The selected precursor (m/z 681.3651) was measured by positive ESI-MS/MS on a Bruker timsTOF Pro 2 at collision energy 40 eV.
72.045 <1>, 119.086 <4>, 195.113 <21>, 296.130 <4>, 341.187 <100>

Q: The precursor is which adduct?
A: [2M+H]+
Q: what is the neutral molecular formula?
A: C20H24N2O3
Q: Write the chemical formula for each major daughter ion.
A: 341.187 C20H25N2O3+; 296.130 C18H18NO3+; 195.113 C10H15N2O2+; 119.086 C9H11+
Q: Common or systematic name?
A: 3-methoxy-N,N-dimethyl-4-(2-methyl-2-phenylpropanamido)benzamide
Q: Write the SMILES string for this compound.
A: COc1cc(C(=O)N(C)C)ccc1NC(=O)C(C)(C)c1ccccc1
